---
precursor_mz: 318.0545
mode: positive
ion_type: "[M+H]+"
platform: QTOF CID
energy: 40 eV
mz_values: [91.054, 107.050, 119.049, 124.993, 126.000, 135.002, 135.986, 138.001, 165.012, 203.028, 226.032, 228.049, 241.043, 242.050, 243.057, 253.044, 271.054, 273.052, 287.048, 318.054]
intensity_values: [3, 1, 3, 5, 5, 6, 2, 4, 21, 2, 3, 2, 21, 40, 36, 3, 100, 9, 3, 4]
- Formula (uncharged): C14H11N3O4S
- Name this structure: 2-[(3-methoxy-4-nitrophenyl)methyl]-3H,4H-thieno[3,2-d]pyrimidin-4-one
- Connectivity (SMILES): COc1cc(Cc2nc3ccsc3c(=O)[nH]2)ccc1[N+](=O)[O-]
